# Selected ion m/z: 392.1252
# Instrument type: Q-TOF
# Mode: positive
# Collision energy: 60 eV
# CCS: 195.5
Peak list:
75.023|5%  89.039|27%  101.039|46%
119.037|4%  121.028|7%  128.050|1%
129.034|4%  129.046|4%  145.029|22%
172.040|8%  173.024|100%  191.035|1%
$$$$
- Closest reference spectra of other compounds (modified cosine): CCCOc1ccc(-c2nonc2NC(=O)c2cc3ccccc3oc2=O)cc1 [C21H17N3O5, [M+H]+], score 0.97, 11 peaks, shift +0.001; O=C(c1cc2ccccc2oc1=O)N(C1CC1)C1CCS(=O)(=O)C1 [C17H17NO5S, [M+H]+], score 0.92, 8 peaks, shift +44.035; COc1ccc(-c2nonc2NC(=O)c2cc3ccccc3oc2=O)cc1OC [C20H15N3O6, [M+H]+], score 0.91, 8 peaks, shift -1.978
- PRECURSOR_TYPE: [M+H]+
- Neutral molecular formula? C21H17N3O5
- Which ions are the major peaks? 173.024 C10H5O3+, 172.040 C10H6NO2+, 145.029 C9H5O2+, 101.039 C8H5+, 89.039 C7H5+
- Proposed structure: CC(C)Oc1ccc(-c2nonc2NC(=O)c2cc3ccccc3oc2=O)cc1
